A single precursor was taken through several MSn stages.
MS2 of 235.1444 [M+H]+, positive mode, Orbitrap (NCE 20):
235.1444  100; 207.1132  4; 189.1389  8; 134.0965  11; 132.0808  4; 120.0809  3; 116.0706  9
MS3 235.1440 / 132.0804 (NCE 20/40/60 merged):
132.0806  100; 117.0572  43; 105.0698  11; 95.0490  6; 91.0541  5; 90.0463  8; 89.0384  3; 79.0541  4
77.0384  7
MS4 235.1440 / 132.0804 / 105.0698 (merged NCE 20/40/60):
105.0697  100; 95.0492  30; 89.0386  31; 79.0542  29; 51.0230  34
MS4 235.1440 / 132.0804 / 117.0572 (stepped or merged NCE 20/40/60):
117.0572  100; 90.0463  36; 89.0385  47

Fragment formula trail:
C13H19N2O2+, minus C4H9NO2 gives C9H10N+, minus CHN gives C8H9+
C13H19N2O2+, minus C4H9NO2 gives C9H10N+, minus CH3 gives C8H7N+
{"formula": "C13H18N2O2", "smiles": "O=C(O)CN1CCCN(c2ccccc2)CC1"}
